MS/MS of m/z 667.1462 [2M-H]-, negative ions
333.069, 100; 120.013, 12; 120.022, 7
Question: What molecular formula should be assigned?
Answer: C11H18N4O4S2
Question: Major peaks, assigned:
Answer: 333.069 C11H17N4O4S2-; 120.013 C3H6NO2S-
Question: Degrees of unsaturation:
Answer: 5
Question: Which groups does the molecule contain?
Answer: sulfonamide, imidazole
Question: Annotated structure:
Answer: O=S(=O)(NCCN1CCCS1(=O)=O)c1cnc2n1CCC2
Question: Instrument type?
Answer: Bruker timsTOF Pro 2
Question: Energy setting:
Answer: stepped 20/40/60 eV
Question: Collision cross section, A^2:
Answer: 231.0
